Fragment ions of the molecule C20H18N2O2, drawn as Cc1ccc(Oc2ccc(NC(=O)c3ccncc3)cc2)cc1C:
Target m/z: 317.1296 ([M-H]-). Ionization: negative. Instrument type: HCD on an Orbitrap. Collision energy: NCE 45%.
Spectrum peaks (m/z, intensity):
{"ions": [[212.060, 100], [317.131, 98], [134.025, 63], [238.088, 63], [41.998, 46], [78.035, 14], [44.998, 10], [236.072, 6], [108.022, 5]]}
